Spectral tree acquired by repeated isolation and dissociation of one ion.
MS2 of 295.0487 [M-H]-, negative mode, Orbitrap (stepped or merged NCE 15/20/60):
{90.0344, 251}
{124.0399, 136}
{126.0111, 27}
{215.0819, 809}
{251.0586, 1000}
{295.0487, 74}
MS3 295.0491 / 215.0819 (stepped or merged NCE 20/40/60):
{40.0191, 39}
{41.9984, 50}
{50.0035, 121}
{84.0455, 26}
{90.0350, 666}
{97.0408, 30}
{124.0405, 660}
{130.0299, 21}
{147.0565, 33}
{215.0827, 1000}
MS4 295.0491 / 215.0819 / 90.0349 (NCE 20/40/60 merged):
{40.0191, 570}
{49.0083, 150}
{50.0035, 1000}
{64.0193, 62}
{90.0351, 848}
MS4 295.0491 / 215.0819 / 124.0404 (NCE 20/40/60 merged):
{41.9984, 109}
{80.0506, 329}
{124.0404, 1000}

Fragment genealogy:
C13H12ClN2O4-, minus CHClO2 gives C12H11N2O2-, minus C6H7NO2 gives C6H4N-
C13H12ClN2O4-, minus CHClO2 gives C12H11N2O2-, minus C6H5N gives C6H6NO2-
Q: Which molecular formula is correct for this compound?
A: C13H13ClN2O4
Q: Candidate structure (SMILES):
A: O=C(CNC(=O)C1CC1)Nc1ccc(Cl)c(C(=O)O)c1
